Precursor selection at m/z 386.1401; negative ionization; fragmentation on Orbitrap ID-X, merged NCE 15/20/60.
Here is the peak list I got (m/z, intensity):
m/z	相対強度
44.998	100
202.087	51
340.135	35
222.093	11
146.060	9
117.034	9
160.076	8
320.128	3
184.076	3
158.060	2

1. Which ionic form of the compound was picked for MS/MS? [M+HCOO]-
2. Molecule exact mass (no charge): 341.1427
3. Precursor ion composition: C21H21FNO5-
4. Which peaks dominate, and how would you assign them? 340.135 C20H19FNO3-; 222.093 C12H13FNO2-; 202.087 C12H12NO2-
5. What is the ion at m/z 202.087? C12H12NO2-
6. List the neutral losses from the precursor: CH2O2 (formic acid from the adduct) to 340.135
7. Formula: C20H20FNO3
8. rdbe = 11
9. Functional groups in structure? amide, alcohol, benzene ring, furan, aryl fluoride
10. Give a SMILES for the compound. CC(O)(CNC(=O)CCc1ccccc1F)c1cc2ccccc2o1
